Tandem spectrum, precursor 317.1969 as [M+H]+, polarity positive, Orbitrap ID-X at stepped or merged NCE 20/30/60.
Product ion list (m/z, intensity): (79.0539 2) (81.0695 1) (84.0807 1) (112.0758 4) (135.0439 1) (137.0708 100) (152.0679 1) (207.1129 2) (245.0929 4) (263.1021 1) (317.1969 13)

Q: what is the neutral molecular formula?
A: C17H24N4O2
Q: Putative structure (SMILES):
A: COc1c(C)cnc(CN(C)C(=O)c2c(C)nn(C)c2C)c1C
